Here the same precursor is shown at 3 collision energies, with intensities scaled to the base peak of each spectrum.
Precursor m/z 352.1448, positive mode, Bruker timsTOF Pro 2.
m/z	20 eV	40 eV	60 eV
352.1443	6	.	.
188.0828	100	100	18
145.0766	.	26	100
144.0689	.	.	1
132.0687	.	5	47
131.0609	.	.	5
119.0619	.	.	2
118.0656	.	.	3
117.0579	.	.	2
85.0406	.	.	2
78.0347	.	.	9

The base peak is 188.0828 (C10H10N3O+) when the collision energy is low and 145.0766 (C9H9N2+) when it is high.
Q: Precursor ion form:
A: [M+H]+
Q: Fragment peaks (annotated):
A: 188.0828 C10H10N3O+, 145.0766 C9H9N2+, 132.0687 C8H8N2+
Q: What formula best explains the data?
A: C15H21N5O3S
Q: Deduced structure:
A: CS(=O)(=O)NC1CCN(C(=O)NCCc2cn3ccccc3n2)C1
